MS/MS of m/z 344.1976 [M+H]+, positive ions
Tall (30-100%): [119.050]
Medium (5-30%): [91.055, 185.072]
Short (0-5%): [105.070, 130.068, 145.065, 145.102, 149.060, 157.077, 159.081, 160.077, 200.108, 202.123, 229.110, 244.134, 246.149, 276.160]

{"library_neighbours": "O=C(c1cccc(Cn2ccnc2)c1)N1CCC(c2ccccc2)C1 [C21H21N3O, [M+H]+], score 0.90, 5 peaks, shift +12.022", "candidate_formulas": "C19H25N3O3 (+2.1 ppm), C13H27F2N3O5 (-4.5 ppm), C16H26F5NO (-9.1 ppm); 40 CHNOPSFCl formulas within 10 ppm", "formula": "C19H25N3O3", "name": "4-{3-[(1H-imidazol-1-yl)methyl]benzoyl}-6-(methoxymethyl)-2,2-dimethylmorpholine", "smiles": "COCC1CN(C(=O)c2cccc(Cn3ccnc3)c2)CC(C)(C)O1", "instrument": "Bruker timsTOF Pro 2", "collision_energy": "40 eV", "ccs": "182.6"}
